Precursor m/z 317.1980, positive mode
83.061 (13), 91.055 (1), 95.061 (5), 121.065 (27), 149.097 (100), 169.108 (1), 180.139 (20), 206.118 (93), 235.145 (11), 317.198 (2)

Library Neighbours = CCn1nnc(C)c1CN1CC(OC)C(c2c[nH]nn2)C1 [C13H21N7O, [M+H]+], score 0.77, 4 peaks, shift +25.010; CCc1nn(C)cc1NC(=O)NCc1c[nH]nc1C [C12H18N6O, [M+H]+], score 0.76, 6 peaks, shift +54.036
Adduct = [M+H]+
Candidate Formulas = C17H24N4O2 (+2.5 ppm), C16H28O6 (+6.8 ppm), C14H25F5N2 (-9.7 ppm); 18 CHNOPSFCl formulas within 10 ppm
Formula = C17H24N4O2
Precursor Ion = C17H25N4O2+
Smiles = c1cccc(CC(C)N(C)C(=O)NCc2cnn(C)c2)c1OC
Instrument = Bruker timsTOF Pro 2
Collision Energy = 20 eV
Ccs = 174.6
